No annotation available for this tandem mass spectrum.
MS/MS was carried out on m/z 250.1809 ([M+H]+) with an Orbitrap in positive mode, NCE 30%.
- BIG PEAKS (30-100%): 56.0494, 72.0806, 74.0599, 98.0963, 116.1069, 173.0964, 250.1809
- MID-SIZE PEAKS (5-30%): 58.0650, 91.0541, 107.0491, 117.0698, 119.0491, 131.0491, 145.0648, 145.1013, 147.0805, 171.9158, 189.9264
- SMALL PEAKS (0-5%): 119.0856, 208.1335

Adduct [M+H]+ -> M = 250.1809 - 1.0073 = 249.1736 Da
The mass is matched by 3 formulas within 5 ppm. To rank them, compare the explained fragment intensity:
C15H23NO2 +3.0 ppm, 86%
C12H24FNO3 -1.6 ppm, 73%
C8H23N7S +0.2 ppm, 40%
Note: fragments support C15H23NO2 best. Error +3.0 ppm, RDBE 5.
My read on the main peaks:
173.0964 C12H13O+, loss of C3H11NO
147.0805 C10H11O+, loss of C5H13NO
116.1069 C6H14NO+, loss of C9H10O
98.0963 C6H12N+, loss of C9H12O2
74.0599 C3H8NO+, loss of C12H16O
72.0806 C4H10N+, loss of C11H14O2
56.0494 C3H6N+, loss of C12H18O2
Give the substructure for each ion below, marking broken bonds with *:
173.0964 *CC(*)COc1ccccc1CC=C
147.0805 *COc1ccccc1CC=C
116.1069 *CC(O)CNC(C)C
98.0963 *CC(*)CNC(C)C
The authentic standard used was Alprenolol, C15H23NO2, SMILES C=CCc1ccccc1OCC(O)CNC(C)C.
